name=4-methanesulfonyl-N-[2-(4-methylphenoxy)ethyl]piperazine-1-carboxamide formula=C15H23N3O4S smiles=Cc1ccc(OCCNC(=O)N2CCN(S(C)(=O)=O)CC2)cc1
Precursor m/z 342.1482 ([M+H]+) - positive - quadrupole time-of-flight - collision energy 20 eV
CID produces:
peak_mz, Height
87.0920, 3
165.0700, 100
167.0667, 6
178.0868, 3
191.0490, 7
234.0915, 22
342.1487, 15
CCS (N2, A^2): 176.5
